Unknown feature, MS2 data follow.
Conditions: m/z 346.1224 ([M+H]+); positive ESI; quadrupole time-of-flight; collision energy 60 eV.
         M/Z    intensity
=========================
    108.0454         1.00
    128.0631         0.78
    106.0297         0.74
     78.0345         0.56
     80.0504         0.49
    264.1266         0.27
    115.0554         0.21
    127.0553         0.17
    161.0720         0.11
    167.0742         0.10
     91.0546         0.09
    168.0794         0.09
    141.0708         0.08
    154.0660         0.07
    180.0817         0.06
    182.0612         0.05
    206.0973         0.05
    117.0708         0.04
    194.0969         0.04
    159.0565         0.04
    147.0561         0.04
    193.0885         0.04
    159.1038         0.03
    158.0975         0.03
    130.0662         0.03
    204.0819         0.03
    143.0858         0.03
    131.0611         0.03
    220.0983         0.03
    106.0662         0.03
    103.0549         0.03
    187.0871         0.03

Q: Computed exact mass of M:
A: 345.1147
Q: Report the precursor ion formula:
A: C17H20N3O3S+
Q: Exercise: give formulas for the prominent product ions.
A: 264.1266 C17H16N2O+, 161.0720 C9H9N2O+, 128.0631 C10H8+, 115.0554 C9H7+, 108.0454 C6H6NO+, 106.0297 C6H4NO+, 80.0504 C5H6N+, 78.0345 C5H4N+
Q: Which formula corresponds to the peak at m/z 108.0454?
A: C6H6NO+
Q: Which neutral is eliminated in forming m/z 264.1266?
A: H4NO2S
Q: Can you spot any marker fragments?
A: 91.0546 = benzyl/tropylium
Q: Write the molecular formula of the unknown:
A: C17H19N3O3S
Q: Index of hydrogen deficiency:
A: 10
Q: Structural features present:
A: amide, sulfonamide, benzene ring, pyridine, piperidine
Q: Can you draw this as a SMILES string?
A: c1ccc(C(=O)N2CCC(c3ccc(S(N)(=O)=O)cc3)CC2)cn1
